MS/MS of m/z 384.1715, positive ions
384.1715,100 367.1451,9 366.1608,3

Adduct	[M+H]+
Candidate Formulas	C21H22FN3O3 (-0.8 ppm), C15H27ClF5NO2 (-2.2 ppm), C23H26ClNO2 (-2.6 ppm), C21H25ClF3N (+3.8 ppm); 44 CHNOPSFCl formulas within 5 ppm
Formula	C21H22FN3O3
Smiles	NC(=O)C1CCN(c2ccccc2NC(=O)C2Cc3cc(F)ccc3O2)CC1
Instrument	Orbitrap ID-X
Collision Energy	20% (normalized)
